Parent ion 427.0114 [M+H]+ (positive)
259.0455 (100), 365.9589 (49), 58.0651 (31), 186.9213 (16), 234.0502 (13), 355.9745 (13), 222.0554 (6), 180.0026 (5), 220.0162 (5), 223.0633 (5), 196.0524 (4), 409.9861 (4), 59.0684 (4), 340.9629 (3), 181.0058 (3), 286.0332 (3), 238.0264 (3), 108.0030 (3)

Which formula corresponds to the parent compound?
C20H15BrN2O2S
Write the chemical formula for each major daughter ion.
409.9861 C20H13BrNO2S+; 365.9589 C18H9BrNOS+; 355.9745 C17H11BrNOS+; 340.9629 C17H10BrOS+; 234.0502 C16H10S+; 223.0633 C14H9NO2+; 222.0554 C14H8NO2+; 186.9213 C6H4BrS+
Degrees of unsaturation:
14
Inferred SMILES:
NCCN1C(=O)c2cccc3c(Sc4ccc(Br)cc4)ccc(c23)C1=O
Substance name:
MCL-1/BCL-2-IN-2
Instrument:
Orbitrap ID-X
Energy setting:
NCE 60%
